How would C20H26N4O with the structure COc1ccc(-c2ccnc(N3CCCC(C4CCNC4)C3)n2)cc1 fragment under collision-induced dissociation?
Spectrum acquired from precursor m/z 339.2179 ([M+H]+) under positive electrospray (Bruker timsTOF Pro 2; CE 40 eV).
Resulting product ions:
intense (> 30 %): 138.128 [C9H16N+],202.098 [C11H12N3O+],214.098 [C12H12N3O+],228.113 [C13H14N3O+],339.218 [C20H27N4O+]. moderate (5–30 %): 67.055 [C5H7+],95.086 [C7H11+],109.102 [C8H13+],110.097 [C7H12N+],136.112 [C9H14N+],187.083,216.114 [C12H14N3O+],240.113 [C14H14N3O+],254.128 [C15H16N3O+],268.144 [C16H18N3O+],280.142 [C17H18N3O+],308.175 [C19H22N3O+],310.192 [C19H24N3O+],322.192 [C20H24N3O+],337.202.
CCS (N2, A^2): 181.4
